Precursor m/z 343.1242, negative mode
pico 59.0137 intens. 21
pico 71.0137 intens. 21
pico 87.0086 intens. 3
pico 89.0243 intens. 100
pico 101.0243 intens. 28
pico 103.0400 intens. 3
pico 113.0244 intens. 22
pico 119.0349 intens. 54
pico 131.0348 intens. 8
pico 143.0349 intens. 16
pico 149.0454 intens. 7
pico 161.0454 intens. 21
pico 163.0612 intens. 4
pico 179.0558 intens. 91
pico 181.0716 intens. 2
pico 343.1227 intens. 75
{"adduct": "[M-H]-", "candidate_formulas": "C12H24O11 (-1.1 ppm), C9H22ClFN8OS (+1.4 ppm), C22H17FN2O (-2.9 ppm); 33 CHNOPSFCl formulas within 5 ppm", "formula": "C12H24O11", "class": "Fatty Acyls / Fatty acyl glycosides", "np_class": "Carbohydrates; Saccharides", "smiles": "OCC(O)C(O)C(OC1OC(CO)C(O)C(O)C1O)C(O)CO", "instrument": "Orbitrap ID-X", "collision_energy": "NCE 20%"}
